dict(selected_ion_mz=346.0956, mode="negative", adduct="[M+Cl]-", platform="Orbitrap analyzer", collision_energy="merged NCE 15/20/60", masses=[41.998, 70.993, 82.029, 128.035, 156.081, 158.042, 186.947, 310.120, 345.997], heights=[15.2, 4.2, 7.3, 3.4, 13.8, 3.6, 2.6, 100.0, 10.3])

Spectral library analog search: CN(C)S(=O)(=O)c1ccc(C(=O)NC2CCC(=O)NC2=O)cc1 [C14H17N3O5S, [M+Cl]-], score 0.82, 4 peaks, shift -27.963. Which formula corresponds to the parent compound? C17H17N3O3. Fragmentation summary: 310.120 C17H16N3O3-, 156.081 C11H10N-, 41.998 CNO-. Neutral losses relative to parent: ClH (hydrogen chloride) to 310.120. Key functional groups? amide; imide; benzene ring; pyridine. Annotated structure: Cc1ccc2nc(C)cc(C(=O)NC3CCC(=O)NC3=O)c2c1.
